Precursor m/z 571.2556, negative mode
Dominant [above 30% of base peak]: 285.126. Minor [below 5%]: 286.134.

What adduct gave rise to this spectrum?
[2M-H]-
Top-ranked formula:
C16H18N2O3
Key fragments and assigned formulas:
285.126 C16H17N2O3-
Instrument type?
Bruker timsTOF Pro 2
Energy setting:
20 eV
CCS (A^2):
236.5
